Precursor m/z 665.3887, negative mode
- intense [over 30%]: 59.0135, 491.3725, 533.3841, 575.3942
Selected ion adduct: [M+HCOO]-. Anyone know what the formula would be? C35H56O9. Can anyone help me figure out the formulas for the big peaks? 575.3942 C34H55O7-; 491.3725 C30H51O5-; 59.0135 C2H3O2-. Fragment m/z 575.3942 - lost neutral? C2H2O4. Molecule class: Prenol lipids / Triterpenoids. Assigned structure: CC(O)(CCC(O)C(=C)C)C1(O)CCC2(C)C1C(OC(C)=O)CC1C3(C)CCC(OC(=O)CC(=O)O)C(C)(C)C3CCC12C. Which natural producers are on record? Betula pendula. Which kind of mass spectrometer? Orbitrap ID-X. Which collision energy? 15% (normalized).
